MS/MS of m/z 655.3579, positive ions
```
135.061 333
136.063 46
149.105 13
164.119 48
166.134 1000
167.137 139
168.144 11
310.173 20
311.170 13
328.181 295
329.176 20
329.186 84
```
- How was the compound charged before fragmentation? [2M+H]+
- Proposed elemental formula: C19H22FN3O
- Identify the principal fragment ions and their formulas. 164.119 C9H14N3+, 135.061 C9H8F+
- SMILES: Cc1cc(C2CCN(C(=O)C3CCc4cc(F)ccc43)CC2)[nH]n1
- Which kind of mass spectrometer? Bruker timsTOF Pro 2
- Collision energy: 60 eV
- Collision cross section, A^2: 242.5
